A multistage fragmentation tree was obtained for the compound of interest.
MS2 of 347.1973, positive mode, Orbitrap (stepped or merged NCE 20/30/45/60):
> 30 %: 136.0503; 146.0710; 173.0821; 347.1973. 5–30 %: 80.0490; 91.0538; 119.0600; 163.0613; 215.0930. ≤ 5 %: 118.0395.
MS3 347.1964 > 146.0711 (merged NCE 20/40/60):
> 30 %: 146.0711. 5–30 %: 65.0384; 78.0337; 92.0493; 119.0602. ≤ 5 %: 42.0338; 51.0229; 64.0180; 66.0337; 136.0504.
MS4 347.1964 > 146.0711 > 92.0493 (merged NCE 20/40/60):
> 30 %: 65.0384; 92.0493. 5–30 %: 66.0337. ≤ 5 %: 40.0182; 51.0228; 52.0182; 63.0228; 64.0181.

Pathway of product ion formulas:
C20H23N6+ -(C12H15N3)-> C8H8N3+ -(C2H2N2)-> C6H6N+
{"adduct": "[M+H]+", "formula": "C20H22N6", "smiles": "n1c(C(C)(C)C)n(C2CN(c3nccn4nccc34)C2)c2ccccc12"}
